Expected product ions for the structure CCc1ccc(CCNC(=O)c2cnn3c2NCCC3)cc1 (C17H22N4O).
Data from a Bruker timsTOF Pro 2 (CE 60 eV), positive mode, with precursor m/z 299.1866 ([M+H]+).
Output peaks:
# M/Z	abundance [%]	Ion
150.0667	4	C7H8N3O+
133.1021	17	C10H13+
123.0796	5
122.0353	100	C5H4N3O+
117.0700	2	C9H9+
110.0353	2	C4H4N3O+
105.0705	51	C8H9+
103.0550	8	C8H7+
96.0563	24	C4H6N3+
95.0247	51	C4H3N2O+
94.0405	7	C4H4N3+
91.0550	10	C7H7+
79.0550	7	C6H7+
77.0394	8	C6H5+
